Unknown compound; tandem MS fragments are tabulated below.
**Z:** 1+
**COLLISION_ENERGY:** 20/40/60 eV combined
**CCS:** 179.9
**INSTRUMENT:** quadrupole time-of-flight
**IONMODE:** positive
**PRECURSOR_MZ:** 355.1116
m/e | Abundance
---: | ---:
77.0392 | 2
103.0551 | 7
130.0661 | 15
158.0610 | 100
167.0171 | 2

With [M+H]+ as the ion type, we get M = 355.1116 - 1.0073 = 354.1043.
Accurate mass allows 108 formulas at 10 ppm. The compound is C19H18N2O3S (+1.4 ppm, 12 rings plus double bonds).
Key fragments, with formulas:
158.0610 C10H8NO+, loss of C9H11NO2S
130.0661 C9H8N+, loss of C10H11NO3S; indolylmethyl (quinolinium)
103.0551 C8H7+, loss of C11H12N2O3S
Confirmed: Cc1[nH]c2ccccc2c1C(=O)N(C)C1CS(=O)(=O)c2ccccc21 (C19H18N2O3S).
Stereochemistry: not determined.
